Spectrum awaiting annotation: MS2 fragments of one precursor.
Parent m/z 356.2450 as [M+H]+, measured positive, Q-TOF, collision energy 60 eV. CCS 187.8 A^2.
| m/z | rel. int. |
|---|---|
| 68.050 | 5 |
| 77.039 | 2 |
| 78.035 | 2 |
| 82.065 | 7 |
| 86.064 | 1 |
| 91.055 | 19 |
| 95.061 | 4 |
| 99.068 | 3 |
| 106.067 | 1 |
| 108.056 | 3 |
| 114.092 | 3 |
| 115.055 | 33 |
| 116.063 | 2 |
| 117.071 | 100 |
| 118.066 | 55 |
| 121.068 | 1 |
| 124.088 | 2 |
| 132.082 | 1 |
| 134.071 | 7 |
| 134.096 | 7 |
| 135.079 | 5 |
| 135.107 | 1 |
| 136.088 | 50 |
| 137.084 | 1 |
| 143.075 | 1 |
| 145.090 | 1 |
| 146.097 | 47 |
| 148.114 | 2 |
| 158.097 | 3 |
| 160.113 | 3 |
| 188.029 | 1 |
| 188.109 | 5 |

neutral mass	355.2372
precursor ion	C20H30N5O+
fragments	146.097 C10H12N+; 136.088 C7H10N3+; 134.096 C9H12N+; 118.066 C8H8N+; 117.071 C9H9+; 115.055 C9H7+; 91.055 C7H7+; 82.065 C5H8N+
diagnostic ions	91.055 = benzyl/tropylium
formula	C20H29N5O
rdbe	9
groups	tertiary amine, benzene ring, morpholine
smiles	CN(Cc1nnc(C2CC2)n1C)CC1OCCN(C)C1c1ccccc1
